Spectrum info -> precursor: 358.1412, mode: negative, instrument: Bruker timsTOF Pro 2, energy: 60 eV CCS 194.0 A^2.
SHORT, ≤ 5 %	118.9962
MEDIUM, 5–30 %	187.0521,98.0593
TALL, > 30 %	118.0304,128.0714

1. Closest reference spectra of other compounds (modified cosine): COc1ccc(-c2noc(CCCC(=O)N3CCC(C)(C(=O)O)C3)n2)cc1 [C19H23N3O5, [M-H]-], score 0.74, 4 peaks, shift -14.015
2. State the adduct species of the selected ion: [M-H]-
3. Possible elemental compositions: C18H21N3O5 (+1.0 ppm), C10H25N5O7S (+2.8 ppm), C14H28F2NO3PS (-3.0 ppm), C14H31FNO2PS2 (-9.2 ppm); 71 CHNOPSFCl formulas within 10 ppm
4. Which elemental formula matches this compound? C18H21N3O5
5. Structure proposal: COc1ccc(-c2noc(CCC(=O)N3CCC(C)(C(=O)O)C3)n2)cc1
6. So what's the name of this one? 1-{3-[3-(4-methoxyphenyl)-1,2,4-oxadiazol-5-yl]propanoyl}-3-methylpyrrolidine-3-carboxylic acid
